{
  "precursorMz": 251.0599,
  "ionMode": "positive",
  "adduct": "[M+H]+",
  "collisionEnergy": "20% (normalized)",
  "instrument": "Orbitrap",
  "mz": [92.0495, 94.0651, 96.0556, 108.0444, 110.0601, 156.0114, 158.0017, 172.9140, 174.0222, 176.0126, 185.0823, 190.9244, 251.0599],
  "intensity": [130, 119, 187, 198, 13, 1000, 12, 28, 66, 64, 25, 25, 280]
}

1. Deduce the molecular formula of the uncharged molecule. C10H10N4O2S
2. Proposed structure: Nc1ccc(S(=O)(=O)Nc2ncccn2)cc1
3. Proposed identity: sulfadiazine
